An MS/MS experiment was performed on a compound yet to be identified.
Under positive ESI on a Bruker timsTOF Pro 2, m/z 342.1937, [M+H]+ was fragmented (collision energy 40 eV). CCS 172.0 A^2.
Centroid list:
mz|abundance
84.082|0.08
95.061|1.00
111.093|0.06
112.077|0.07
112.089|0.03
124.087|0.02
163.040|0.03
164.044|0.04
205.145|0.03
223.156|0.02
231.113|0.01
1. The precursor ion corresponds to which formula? C18H24N5O2+
2. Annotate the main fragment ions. 205.145 C11H17N4+; 112.077 C6H10NO+; 111.093 C6H11N2+; 95.061 C5H7N2+; 84.082 C5H10N+
3. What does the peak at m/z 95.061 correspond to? C5H7N2+
4. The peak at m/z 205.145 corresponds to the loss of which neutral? C7H7NO2
5. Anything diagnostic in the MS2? 84.082 = tetrahydropyridinium (piperidine type)
6. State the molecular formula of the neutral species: C18H23N5O2
7. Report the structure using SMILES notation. Cc1cc(CNC(=O)C2CCCN(C(=O)Nc3ccccc3)C2)[nH]n1
